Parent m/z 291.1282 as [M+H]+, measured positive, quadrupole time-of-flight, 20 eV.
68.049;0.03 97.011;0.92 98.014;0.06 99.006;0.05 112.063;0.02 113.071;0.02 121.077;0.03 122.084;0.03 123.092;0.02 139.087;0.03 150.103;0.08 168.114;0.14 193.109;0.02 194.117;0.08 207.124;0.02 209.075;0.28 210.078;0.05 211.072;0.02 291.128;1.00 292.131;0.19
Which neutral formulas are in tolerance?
C6H20ClFN8S (+1.7 ppm), C14H18N4OS (+2.7 ppm), C6H14F4N8O (-6.0 ppm), C16H16F2N2O (-7.4 ppm), C8H18ClF3N6 (-8.4 ppm); 29 CHNOPSFCl formulas within 10 ppm
Neutral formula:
C14H18N4OS
Major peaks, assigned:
209.075 C10H13N2OS+; 194.117 C9H14N4O+; 150.103 C8H12N3+; 122.084 C7H10N2+; 97.011 C5H5S+; 68.049 C4H6N+
Structure, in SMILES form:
Cc1cnn(C2CN(CC(=O)NCc3cccs3)C2)c1
